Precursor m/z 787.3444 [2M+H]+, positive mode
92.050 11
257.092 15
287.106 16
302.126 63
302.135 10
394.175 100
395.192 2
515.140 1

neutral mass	393.1689
formula	C22H23N3O4
fragments	394.175 C22H24N3O4+, 257.092 C14H13N2O3+, 92.050 C6H6N+
smiles	COc1ccc(NC(=O)c2noc3c2CCCCC3)cc1OCc1cccnc1
instrument	Bruker timsTOF Pro 2
collision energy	60 eV
ccs	274.1
